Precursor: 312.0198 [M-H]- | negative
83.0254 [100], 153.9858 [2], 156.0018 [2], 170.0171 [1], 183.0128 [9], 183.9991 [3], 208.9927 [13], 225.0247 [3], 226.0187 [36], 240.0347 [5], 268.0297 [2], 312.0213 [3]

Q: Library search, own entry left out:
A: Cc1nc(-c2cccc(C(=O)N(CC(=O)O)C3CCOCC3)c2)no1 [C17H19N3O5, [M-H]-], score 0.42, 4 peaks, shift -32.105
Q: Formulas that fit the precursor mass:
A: C12H9ClFN3O4 (+1.6 ppm), C12H12Cl2F3NO (+7.3 ppm), C9H9F2NO9 (+8.1 ppm); 74 CHNOPSFCl formulas within 10 ppm
Q: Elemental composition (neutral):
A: C12H9ClFN3O4
Q: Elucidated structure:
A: Cc1nc(C(NC(=O)C(=O)O)c2ccc(Cl)c(F)c2)no1
Q: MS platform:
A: Bruker timsTOF Pro 2
Q: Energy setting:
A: 20 eV
Q: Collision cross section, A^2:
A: 237.0
